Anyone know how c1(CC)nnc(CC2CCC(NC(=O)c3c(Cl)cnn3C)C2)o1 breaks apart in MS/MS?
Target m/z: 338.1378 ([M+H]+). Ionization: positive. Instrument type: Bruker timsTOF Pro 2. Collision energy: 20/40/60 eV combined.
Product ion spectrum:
  MZ 80.037 INT 2
  MZ 113.071 INT 25
  MZ 117.022 INT 3
  MZ 143.001 INT 65
  MZ 160.028 INT 5
  MZ 179.119 INT 100
  MZ 222.125 INT 25
  MZ 338.138 INT 98
